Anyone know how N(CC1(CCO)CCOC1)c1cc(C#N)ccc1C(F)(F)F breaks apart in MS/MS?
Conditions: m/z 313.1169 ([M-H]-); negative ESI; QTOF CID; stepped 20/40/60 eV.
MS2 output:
141.0460 (75), 156.0328 (68), 169.0411 (63), 185.0336 (94, C8H4F3N2-), 198.0600 (47), 243.0942 (40, C14H12FN2O-), 253.0985 (66, C15H13N2O2-), 255.0943 (48, C15H12FN2O-), 273.1053 (121, C15H14FN2O2-), 295.1067 (70, C15H14F3N2O-), 313.1176 (999, C15H16F3N2O2-)
